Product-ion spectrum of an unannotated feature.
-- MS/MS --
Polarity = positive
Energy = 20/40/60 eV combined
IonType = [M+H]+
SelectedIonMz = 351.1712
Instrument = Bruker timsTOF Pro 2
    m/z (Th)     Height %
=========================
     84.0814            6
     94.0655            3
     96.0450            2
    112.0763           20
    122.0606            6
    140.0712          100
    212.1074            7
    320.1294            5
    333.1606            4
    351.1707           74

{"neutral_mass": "350.1630", "precursor_ion": "C21H23N2O3+", "fragments": "212.1074 C14H14NO+; 140.0712 C7H10NO2+; 122.0606 C7H8NO+; 112.0763 C6H10NO+; 84.0814 C5H10N+", "diagnostic_ions": "84.0814 = tetrahydropyridinium (piperidine type)", "formula": "C21H22N2O3", "rdbe": "12", "smiles": "CN1CCC(C(=O)Nc2cccc(-c3ccc4c(c3)CCO4)c2)CC1=O"}
